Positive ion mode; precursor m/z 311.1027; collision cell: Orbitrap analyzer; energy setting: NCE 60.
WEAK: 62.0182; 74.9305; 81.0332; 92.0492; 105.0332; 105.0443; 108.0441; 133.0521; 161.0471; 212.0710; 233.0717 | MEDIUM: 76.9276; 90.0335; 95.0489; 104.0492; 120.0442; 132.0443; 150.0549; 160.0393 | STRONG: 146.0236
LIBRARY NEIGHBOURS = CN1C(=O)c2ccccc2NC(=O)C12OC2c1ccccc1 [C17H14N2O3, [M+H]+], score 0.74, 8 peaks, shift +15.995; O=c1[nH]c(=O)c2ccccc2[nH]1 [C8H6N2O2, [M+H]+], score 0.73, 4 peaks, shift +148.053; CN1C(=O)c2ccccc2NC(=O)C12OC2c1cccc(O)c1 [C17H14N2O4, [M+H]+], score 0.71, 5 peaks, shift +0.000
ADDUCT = [M+H]+
FORMULA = C17H14N2O4
FRAGMENTS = 160.0393 C9H6NO2+; 150.0549 C8H8NO2+; 146.0236 C8H4NO2+; 132.0443 C8H6NO+; 120.0442 C7H6NO+; 104.0492 C7H6N+; 95.0489 C6H7O+; 90.0335 C6H4N+
GROUPS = ester, amide, methoxy, benzene ring
SMILES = c1cccc(NC(=O)Cc2noc3ccccc23)c1C(=O)OC
